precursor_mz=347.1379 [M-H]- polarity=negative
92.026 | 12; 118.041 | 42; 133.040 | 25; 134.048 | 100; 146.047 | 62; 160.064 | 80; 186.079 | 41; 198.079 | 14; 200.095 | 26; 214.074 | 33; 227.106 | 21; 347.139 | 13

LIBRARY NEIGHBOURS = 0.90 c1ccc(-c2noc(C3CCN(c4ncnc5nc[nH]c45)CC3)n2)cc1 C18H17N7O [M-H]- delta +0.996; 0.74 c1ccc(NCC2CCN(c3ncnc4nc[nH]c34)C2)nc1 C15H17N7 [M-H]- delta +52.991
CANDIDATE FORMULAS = C17H16N8O (+1.3 ppm), C13H24N4O5S (-4.5 ppm), C12H24F3N2O4P (+7.5 ppm), C10H25FN4O6S (-7.8 ppm), C10H21N8O4P (+8.2 ppm); 67 CHNOPSFCl formulas within 10 ppm
FORMULA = C17H16N8O
PRECURSOR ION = C17H15N8O-
DIAGNOSTIC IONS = 134.048 = deprotonated adenine
SMILES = c1ccc(-c2noc(C3CCN(c4ncnc5nc[nH]c45)CC3)n2)nc1
INSTRUMENT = Bruker timsTOF Pro 2
COLLISION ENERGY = 40 eV
CCS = 192.6
